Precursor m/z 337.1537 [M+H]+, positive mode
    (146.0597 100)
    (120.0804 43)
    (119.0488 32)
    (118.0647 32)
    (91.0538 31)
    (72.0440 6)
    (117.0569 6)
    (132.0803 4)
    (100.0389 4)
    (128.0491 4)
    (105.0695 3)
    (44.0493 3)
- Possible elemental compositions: C8H20F4N8S (-1.1 ppm), C7H23Cl2FN10 (-1.2 ppm), C20H23ClF2 (+2.3 ppm), C20H20N2O3 (-2.9 ppm); 26 CHNOPSFCl formulas within 5 ppm
- Molecular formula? C20H20N2O3
- Notable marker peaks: 91.0538 = benzyl/tropylium
- Functional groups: amide, lactam, benzene ring, morpholine
- SMILES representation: CN1C(=O)COC(C(=O)N2Cc3ccccc3C2)C1c1ccccc1
- Which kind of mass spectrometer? Orbitrap ID-X
- CE: NCE 60%
